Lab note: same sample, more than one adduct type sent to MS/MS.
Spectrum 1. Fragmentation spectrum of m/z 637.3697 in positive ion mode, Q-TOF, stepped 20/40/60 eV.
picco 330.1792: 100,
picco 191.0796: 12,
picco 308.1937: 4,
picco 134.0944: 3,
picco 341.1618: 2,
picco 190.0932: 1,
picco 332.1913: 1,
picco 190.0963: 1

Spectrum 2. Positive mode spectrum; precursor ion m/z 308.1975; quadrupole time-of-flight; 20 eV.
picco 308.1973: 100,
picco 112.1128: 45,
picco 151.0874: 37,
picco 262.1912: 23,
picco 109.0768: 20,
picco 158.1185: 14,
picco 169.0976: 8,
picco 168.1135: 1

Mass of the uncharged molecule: 307.1902 from 637.3697 as [2M+Na]+; 307.1902 from 308.1975 as [M+H]+.
Which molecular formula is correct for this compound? C16H25N3O3. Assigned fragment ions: from the [2M+Na]+ precursor, 330.1792 C16H25N3NaO3+; 134.0944 C7H13NNa+. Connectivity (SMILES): C1CC(C)CCC1(NC(=O)CCc1cn(C)nc1C)C(=O)O.
